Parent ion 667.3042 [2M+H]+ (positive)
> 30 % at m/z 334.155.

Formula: C20H19N3O2
Instrument: Bruker timsTOF Pro 2
Collision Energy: 20 eV
Ccs: 256.1
